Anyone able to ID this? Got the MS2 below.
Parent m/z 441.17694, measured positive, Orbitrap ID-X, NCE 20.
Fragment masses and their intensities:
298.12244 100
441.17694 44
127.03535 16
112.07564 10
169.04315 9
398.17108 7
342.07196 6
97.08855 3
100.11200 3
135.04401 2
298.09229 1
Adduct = [M+H]+
Neutral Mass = 440.1694
Precursor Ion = C20H27F2N4O3S+
Fragments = 342.07196 C14H14F2N3O3S+, 298.12244 C13H20N3O3S+, 127.03535 C7H5F2+, 97.08855 C6H11N+
Formula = C20H26F2N4O3S
Rdbe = 9
Groups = amide, sulfonamide, benzene ring, piperidine, pyrazole, aryl fluoride
Name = N-[(2,4-DIFLUOROPHENYL)METHYL]-3-[(4-METHYLPIPERIDIN-1-YL)SULFONYL]-1-PROPYL-1H-PYRAZOLE-4-CARBOXAMIDE
Smiles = CCCn1cc(C(=O)NCc2ccc(F)cc2F)c(S(=O)(=O)N2CCC(C)CC2)n1
